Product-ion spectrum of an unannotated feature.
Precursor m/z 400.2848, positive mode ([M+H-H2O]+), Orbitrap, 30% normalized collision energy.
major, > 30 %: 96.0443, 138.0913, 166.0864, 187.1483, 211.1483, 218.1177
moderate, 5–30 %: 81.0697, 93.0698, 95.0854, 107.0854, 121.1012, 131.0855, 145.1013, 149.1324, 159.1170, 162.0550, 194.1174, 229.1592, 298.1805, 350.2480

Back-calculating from [M+H-H2O]+, 400.2848 + 17.0033 yields a neutral mass of 417.2881 Da.
14 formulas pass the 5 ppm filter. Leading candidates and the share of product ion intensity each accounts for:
C25H39NO4 +0.4 ppm, 97%
C18H39N7O2S -1.2 ppm, 86%
C20H40ClN5O2 +2.5 ppm, 75%
Selected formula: C25H39NO4 (error +0.4 ppm, RDBE 7).
Fragment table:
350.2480 C24H32NO+, loss of CH6O2
298.1805 C19H24NO2+, loss of C6H14O
229.1592 C16H21O+, loss of C9H17NO2
218.1177 C13H16NO2+, loss of C12H22O
149.1324 C11H17+, loss of C14H21NO3
107.0854 C8H11+, loss of C17H27NO3
96.0443 C5H6NO+, loss of C20H32O2
Record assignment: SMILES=COC1CC(=O)C23C(=O)NC(CC(C)C)C2C(C)C(C)=CC3C=C(C)CCCC1O; formula=C25H39NO4
